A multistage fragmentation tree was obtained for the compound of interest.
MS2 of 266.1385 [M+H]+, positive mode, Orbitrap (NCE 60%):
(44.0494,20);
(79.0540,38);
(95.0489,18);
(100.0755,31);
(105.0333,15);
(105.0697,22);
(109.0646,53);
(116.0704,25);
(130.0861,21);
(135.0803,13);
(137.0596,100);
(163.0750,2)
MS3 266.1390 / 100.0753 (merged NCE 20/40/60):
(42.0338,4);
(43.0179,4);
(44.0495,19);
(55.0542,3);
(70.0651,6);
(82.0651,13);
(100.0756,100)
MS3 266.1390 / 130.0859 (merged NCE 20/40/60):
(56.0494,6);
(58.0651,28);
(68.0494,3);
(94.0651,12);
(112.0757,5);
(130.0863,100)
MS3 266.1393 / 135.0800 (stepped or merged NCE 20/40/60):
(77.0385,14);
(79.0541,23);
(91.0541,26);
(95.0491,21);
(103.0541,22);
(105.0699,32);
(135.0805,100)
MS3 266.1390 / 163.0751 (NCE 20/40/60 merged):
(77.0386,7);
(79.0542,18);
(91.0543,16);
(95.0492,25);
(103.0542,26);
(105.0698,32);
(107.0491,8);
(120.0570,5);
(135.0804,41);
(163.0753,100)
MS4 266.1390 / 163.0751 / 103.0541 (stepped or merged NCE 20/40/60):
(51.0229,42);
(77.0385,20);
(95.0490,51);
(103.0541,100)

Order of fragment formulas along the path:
C14H20NO4+, minus C9H10O3 gives C5H10NO+
C14H20NO4+, minus C8H8O2 gives C6H12NO2+
C14H20NO4+, minus C5H9NO3 gives C9H11O+
C14H20NO4+, minus C4H9NO2 gives C10H11O2+, minus C2H4O2 gives C8H7+
- What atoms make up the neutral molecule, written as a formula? C14H19NO4
- Enter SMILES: COc1ccc2c(c1)CC(CN1CC(O)C(O)C1)O2
